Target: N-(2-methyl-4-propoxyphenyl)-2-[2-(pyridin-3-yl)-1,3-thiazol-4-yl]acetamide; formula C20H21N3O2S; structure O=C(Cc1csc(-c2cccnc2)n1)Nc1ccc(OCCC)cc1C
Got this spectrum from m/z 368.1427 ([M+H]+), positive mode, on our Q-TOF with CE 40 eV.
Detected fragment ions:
Peak m/z|Intensity|Ion
70.9951|0.08|
105.0449|0.02|
123.0684|0.04|C7H9NO+
124.0758|0.06|C7H10NO+
166.1231|0.13|C10H16NO+
175.0330|1.00|C9H7N2S+
177.0321|0.07|
203.0278|0.25|C10H7N2OS+
350.1328|0.02|C20H20N3OS+
CCS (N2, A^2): 198.6
